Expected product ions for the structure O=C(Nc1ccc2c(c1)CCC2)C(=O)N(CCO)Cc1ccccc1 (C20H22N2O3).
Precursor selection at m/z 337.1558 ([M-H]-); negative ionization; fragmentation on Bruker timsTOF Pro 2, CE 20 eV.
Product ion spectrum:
# Major
337.157 / 132.082
# Moderate
150.092 / 158.061 / 309.163 / 204.067
CCS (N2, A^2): 191.9
